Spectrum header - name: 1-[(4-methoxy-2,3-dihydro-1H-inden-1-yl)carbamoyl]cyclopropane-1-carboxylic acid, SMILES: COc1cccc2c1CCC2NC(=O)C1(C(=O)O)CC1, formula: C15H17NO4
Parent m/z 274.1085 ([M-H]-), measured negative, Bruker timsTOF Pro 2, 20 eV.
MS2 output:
84.045		18 <C4H6NO->
130.042		4 <C9H6O->
145.066		16 <C10H9O->
160.077		5 <C10H10NO->
215.095		6 <C13H13NO2->
230.119		100 <C14H16NO2->
274.109		45 <C15H16NO4->
Collision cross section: 172.3
